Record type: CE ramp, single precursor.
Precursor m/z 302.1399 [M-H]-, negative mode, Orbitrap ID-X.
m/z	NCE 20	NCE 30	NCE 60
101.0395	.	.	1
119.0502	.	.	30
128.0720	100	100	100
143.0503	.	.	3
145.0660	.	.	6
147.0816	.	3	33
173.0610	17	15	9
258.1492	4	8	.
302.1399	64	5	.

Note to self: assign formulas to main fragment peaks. 173.0610 C11H9O2-; 147.0816 C10H11O-; 128.0720 C6H10NO2-; 119.0502 C8H7O-
So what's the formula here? C17H21NO4
Suggested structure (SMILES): O=C(O)C1CCCN(C(=O)C2CCCc3c(O)cccc32)C1
